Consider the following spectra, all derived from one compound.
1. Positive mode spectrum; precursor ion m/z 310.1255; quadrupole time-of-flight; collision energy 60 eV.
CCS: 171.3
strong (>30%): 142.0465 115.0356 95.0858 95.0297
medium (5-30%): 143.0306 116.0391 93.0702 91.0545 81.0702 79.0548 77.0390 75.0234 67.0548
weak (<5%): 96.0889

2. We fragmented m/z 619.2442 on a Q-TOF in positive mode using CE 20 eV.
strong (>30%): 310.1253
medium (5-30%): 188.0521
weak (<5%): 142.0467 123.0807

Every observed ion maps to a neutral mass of 309.1182 from 310.1255 as [M+H]+, 309.1185 from 619.2442 as [2M+H]+.
- Formula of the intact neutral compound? C16H17F2NO3
- Peak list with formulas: from the [2M+H]+ precursor, 310.1253 C16H18F2NO3+; 188.0521 C8H8F2NO2+
- Structure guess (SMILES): C(=O)(O)C(NC(=O)CC1=CCCCC1)c1cc(F)ccc1F
- Known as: 2-[2-(cyclohex-1-en-1-yl)acetamido]-2-(2,5-difluorophenyl)acetic acid
